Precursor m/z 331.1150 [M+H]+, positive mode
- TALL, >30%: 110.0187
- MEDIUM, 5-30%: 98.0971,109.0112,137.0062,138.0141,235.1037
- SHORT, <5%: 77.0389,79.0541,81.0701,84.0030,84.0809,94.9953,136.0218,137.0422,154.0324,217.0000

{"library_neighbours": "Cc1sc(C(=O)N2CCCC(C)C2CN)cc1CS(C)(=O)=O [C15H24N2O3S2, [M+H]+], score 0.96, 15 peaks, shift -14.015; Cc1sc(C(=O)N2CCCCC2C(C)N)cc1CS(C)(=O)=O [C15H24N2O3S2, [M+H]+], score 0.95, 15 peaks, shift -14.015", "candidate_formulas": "C14H19F5OS (+0.1 ppm), C14H22N2O3S2 (+1.6 ppm), C13H24ClFO4S (+2.8 ppm), C15H15FN6S (+4.3 ppm); 70 CHNOPSFCl formulas within 10 ppm", "formula": "C14H22N2O3S2", "precursor_ion": "C14H23N2O3S2+", "smiles": "C(=O)(c1cc(CS(C)(=O)=O)c(C)s1)N1CCCCC1CN", "instrument": "Bruker timsTOF Pro 2", "collision_energy": "60 eV", "ccs": "184.4"}
